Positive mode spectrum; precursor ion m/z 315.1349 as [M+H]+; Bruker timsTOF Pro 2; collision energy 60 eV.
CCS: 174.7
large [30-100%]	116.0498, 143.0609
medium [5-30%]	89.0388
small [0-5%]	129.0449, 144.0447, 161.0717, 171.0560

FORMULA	C17H18N2O4
PRECURSOR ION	C17H19N2O4+
FRAGMENTS	171.0560 C10H7N2O+; 144.0447 C9H6NO+; 143.0609 C9H7N2+
SMILES	O1CCCC1C(=O)Nc1cc(C(=O)OCC)nc2ccccc12
